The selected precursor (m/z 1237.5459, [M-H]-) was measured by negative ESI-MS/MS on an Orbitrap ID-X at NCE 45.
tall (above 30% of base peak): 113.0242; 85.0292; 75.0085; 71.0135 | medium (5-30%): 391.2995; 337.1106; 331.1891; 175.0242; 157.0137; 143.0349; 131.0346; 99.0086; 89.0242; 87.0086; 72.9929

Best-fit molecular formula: C57H90O29
Structural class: Lipids and lipid-like molecules > Prenol lipids > Terpene glycosides
In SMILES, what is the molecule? CC1OC(OC2C(OC(=O)C34CCC(C)(C)CC3C3=CCC5C6(C)CC(O)C(OC7OC(C(=O)O)C(O)C(O)C7O)C(C)(CO)C6C(O)CC5(C)C3(C)CC4O)OC(CO)C2O)C(O)C(O)C1OC1OCC(O)C(OC2OCC(O)(CO)C2O)C1O
